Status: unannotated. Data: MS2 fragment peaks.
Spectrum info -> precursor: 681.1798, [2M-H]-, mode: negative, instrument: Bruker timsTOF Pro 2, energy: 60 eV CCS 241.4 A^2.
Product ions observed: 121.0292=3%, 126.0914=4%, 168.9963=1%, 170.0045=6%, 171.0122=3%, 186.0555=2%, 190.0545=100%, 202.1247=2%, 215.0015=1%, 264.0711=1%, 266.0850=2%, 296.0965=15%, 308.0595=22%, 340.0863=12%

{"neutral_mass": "341.0933", "precursor_ion": "C30H37N2O12S2-", "fragments": "308.0595 C14H14NO5S-; 296.0965 C14H18NO4S-; 190.0545 C7H12NO3S-", "formula": "C15H19NO6S", "rdbe": "7", "groups": "carboxylic acid, methoxy, sulfonamide, benzene ring", "name": "3-({2,2-dimethyl-3-oxabicyclo[3.1.0]hexan-1-yl}sulfamoyl)-4-methoxybenzoic acid", "smiles": "c1c(C(=O)O)ccc(OC)c1S(=O)(=O)NC12CC1COC2(C)C"}
